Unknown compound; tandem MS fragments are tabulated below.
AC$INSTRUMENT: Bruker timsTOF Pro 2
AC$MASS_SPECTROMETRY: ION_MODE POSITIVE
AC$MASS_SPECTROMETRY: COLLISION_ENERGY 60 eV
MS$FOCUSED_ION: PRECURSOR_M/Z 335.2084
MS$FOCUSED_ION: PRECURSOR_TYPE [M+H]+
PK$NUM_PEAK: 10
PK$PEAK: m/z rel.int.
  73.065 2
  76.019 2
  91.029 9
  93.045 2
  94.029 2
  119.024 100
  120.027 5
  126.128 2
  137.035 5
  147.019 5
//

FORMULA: C17H26N4O3
SMILES: CN(C)C(=O)c1cc(NC(=O)N2CC(C)(C)OC(C)(C)C2)ccn1
